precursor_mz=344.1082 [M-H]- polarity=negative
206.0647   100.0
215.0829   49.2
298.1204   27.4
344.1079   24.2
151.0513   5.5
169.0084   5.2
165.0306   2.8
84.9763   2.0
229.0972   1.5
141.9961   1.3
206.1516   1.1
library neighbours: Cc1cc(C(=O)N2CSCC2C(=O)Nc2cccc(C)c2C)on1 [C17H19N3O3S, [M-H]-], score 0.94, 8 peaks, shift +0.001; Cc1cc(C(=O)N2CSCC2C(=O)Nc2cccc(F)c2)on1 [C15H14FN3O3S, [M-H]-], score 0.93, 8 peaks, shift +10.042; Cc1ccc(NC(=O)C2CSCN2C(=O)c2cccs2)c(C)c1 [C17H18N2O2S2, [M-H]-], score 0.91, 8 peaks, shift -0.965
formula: C17H19N3O3S
smiles: Cc1ccc(NC(=O)C2CSCN2C(=O)c2cc(C)no2)c(C)c1
instrument: Bruker timsTOF Pro 2
collision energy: 20 eV
ccs: 182.0
